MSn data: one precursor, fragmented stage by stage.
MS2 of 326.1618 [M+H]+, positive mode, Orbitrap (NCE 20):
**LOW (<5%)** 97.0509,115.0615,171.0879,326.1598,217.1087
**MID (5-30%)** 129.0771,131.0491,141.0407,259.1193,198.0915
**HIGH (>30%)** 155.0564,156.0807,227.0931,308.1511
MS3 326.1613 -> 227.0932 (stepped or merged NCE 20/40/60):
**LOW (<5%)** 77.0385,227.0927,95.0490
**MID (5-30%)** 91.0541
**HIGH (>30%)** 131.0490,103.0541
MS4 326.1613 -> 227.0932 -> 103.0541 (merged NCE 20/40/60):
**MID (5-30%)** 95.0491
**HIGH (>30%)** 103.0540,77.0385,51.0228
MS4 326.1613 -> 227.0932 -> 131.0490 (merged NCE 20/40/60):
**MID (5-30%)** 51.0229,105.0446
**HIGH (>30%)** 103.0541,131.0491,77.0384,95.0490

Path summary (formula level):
C17H20N5O2+ -(C5H9NO)-> C12H11N4O+ -(C4H4N4O)-> C8H7+
C17H20N5O2+ -(C5H9NO)-> C12H11N4O+ -(C3H4N4)-> C9H7O+
Q: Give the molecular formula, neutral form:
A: C17H19N5O2
Q: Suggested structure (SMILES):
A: COCc1nc(NC(=O)CC(c2ccccc2)n2cccc2)n[nH]1
